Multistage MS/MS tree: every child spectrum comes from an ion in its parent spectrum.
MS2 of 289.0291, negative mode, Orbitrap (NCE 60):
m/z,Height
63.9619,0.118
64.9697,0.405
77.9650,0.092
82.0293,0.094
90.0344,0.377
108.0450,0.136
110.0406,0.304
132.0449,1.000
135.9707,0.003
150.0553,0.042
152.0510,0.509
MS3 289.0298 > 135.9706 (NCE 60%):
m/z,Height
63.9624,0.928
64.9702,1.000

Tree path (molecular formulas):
C10H10FN2O5S- -(C8H8FNO)-> C2H2NO4S-
{"adduct": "[M-H]-", "formula": "C10H11FN2O5S", "smiles": "CC(=O)Nc1ccc(S(=O)(=O)NCC(=O)O)c(F)c1"}
